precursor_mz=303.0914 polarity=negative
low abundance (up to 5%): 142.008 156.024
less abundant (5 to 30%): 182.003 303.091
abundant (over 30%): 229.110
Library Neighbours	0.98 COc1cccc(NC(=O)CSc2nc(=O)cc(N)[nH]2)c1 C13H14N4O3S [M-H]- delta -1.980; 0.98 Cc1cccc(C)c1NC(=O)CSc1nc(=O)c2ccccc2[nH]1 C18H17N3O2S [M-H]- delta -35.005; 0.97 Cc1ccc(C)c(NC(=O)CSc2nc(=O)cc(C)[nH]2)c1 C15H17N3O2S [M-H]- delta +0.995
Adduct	[M-H]-
Formula	C14H16N4O2S
Smiles	Cc1ccc(NC(=O)CSc2nnc(C)c(O)n2)c(C)c1
Name	N-(2,4-dimethylphenyl)-2-[(5-hydroxy-6-methyl-1,2,4-triazin-3-yl)sulfanyl]acetamide
Instrument	Bruker timsTOF Pro 2
Collision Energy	20 eV
Ccs	181.9
